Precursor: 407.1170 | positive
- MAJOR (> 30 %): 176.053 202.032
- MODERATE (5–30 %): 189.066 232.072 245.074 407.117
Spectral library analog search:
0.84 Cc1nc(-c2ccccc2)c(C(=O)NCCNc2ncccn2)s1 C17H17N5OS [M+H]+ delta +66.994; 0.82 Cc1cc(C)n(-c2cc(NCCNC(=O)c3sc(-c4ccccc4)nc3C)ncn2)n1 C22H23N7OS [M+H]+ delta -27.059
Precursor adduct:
[M+H]+
Monoisotopic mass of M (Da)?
406.1100
Which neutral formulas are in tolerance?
C11H16F2N10O3S (+0.4 ppm), C21H18N4O3S (-0.6 ppm), C12H21ClF6N2O4 (+0.8 ppm), C13H22N6O5S2 (+1.0 ppm), C12H17F2N8O4P (+4.6 ppm); 96 CHNOPSFCl formulas within 5 ppm
Neutral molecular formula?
C21H18N4O3S
What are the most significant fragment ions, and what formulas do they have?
245.074 C13H13N2OS+, 232.072 C11H10N3O3+, 202.032 C11H8NOS+, 189.066 C10H9N2O2+, 176.053 C10H10NS+
Rings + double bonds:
15
Q: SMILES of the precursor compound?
Cc1nc(-c2ccccc2)sc1C(=O)NCCn1nc(-c2ccco2)ccc1=O
Instrument:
Orbitrap ID-X
CE:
NCE 20
